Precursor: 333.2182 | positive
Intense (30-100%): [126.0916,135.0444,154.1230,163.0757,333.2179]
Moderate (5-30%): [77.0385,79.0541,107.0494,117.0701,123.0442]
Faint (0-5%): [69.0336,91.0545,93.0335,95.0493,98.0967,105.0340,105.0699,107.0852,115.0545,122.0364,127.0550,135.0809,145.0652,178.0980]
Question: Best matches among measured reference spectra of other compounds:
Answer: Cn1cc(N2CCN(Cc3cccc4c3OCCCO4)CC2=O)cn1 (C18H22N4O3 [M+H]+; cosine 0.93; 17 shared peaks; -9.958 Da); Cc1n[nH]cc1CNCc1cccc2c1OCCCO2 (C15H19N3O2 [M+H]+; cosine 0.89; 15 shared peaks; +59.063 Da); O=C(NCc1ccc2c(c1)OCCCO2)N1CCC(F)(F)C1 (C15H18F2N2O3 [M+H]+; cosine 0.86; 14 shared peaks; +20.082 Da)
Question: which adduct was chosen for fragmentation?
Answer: [M+H]+
Question: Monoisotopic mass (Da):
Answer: 332.2100
Question: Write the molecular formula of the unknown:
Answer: C19H28N2O3
Question: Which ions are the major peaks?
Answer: 163.0757 C10H11O2+, 154.1230 C9H16NO+, 135.0444 C8H7O2+, 126.0916 C7H12NO+, 117.0701 C9H9+, 107.0494 C7H7O+, 79.0541 C6H7+, 77.0385 C6H5+
Question: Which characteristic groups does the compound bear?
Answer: lactam, secondary amine, benzene ring
Question: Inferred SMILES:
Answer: C(CNCc1cccc2c1OCCCO2)C(CC)N1CCCC1=O
Question: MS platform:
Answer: Bruker timsTOF Pro 2
Question: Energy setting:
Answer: 20/40/60 eV combined
Question: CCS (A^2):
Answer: 182.8
